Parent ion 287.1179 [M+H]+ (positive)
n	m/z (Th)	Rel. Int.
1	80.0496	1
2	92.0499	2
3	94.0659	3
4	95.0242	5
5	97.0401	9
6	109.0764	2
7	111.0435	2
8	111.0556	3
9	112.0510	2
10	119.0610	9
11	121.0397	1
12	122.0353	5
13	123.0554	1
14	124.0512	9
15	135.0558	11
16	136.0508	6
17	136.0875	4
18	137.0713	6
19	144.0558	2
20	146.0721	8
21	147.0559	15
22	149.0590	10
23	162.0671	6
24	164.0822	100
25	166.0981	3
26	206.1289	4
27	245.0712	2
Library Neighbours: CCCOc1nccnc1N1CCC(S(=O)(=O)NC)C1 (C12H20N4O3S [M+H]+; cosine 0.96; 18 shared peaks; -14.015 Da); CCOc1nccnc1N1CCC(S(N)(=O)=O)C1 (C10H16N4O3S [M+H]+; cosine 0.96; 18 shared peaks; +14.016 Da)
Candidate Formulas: C19H14N2O (0.0 ppm), C11H16ClFN6 (-1.0 ppm), C11H18N4O3S (+2.3 ppm), C14H14F4N2 (+4.6 ppm); 32 CHNOPSFCl formulas within 10 ppm
Formula: C11H18N4O3S
Fragments: 164.0822 C8H10N3O+; 147.0559 C8H7N2O+; 146.0721 C8H8N3+; 137.0713 C7H9N2O+; 135.0558 C7H7N2O+; 124.0512 C5H6N3O+; 119.0610 C7H7N2+; 97.0401 C4H5N2O+
Smiles: CCCOc1nccnc1N1CCC(S(N)(=O)=O)C1
Instrument: Bruker timsTOF Pro 2
Collision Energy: 40 eV
Ccs: 162.6
